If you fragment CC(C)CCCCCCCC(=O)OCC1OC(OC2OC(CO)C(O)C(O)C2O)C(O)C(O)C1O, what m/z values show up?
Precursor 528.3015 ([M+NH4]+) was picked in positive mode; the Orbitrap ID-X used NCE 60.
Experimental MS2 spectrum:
95.085:100[C7H11+] 81.033:47[C5H5O+] 85.028:47[C4H5O2+] 69.033:39[C4H5O+] 97.028:35[C5H5O2+] 81.070:32[C6H9+] 57.070:31[C4H9+] 109.101:25[C8H13+] 69.070:21[C5H9+] 109.028:19[C6H5O2+] 71.085:16[C5H11+] 83.085:14[C6H11+]
